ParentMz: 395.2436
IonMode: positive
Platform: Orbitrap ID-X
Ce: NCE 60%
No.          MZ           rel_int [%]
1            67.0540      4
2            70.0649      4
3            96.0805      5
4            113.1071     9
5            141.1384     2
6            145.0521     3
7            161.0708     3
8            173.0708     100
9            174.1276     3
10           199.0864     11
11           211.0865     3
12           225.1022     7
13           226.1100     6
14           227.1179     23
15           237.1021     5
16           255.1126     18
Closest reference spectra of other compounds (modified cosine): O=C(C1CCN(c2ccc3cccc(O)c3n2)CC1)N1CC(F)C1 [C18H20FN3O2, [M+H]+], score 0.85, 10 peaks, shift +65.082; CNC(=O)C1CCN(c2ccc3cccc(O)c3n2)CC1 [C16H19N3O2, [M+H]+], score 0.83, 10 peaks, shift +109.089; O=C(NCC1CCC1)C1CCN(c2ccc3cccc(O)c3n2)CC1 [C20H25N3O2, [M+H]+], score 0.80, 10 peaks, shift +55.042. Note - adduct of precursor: [M+H]+. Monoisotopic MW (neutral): 394.2369. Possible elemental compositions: C20H34ClF3N2 (+0.2 ppm), C23H30N4O2 (-1.4 ppm), C21H29F3N4 (+4.8 ppm); 24 CHNOPSFCl formulas within 5 ppm. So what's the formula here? C23H30N4O2. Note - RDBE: 11. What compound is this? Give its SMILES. O=C(C1CCN(c2ccc3cccc(O)c3n2)CC1)N1CCC(N2CCCC2)C1.
